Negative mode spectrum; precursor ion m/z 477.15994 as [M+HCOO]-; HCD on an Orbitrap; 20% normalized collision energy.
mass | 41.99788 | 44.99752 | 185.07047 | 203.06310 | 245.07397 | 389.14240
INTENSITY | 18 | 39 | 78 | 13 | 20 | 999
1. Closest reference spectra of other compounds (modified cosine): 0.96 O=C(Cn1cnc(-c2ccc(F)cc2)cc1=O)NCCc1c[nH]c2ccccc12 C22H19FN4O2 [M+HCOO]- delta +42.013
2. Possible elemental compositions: C24H24N4O2S (-0.6 ppm), C15H30ClFN4O5S (+1.8 ppm), C20H33Cl2F3S (-3.4 ppm), C14H25N8O6P (-4.0 ppm); 100 CHNOPSFCl formulas within 5 ppm
3. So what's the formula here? C24H24N4O2S
4. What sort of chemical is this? Indoles and derivatives / Indoles
5. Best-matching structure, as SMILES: CC(=O)N(Cc1ccccc1)c1nc(C)c(C(=O)NCCc2c[nH]c3ccccc23)s1
